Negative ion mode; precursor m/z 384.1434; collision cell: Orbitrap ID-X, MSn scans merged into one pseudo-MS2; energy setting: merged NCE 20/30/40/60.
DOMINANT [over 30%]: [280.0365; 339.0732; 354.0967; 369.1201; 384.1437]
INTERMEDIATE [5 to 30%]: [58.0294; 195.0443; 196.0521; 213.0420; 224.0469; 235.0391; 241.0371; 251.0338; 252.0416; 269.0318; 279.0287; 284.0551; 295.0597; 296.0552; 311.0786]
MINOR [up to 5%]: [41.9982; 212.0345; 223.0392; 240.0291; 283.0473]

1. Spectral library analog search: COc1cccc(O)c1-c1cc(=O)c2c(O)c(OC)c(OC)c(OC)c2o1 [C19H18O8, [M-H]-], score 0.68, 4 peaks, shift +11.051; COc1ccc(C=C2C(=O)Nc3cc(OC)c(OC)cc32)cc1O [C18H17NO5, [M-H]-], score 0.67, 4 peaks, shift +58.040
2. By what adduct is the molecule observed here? [M-H]-
3. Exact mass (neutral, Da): 385.1525
4. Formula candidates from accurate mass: C9H23F4N7O3S (-3.2 ppm), C17H27N3O3S2 (+3.4 ppm), C21H23NO6 (-4.8 ppm); 46 CHNOPSFCl formulas within 5 ppm
5. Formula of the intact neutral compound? C21H23NO6
6. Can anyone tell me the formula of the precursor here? C21H22NO6-
7. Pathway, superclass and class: Alkaloids / Tyrosine alkaloids / Phenethylisoquinoline alkaloids
8. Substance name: 3-Desmethylcolchicine
9. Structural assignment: COc1c(O)cc2c(c1OC)-c1ccc(OC)c(=O)cc1C(NC(C)=O)CC2
10. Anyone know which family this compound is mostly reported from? Colchicaceae
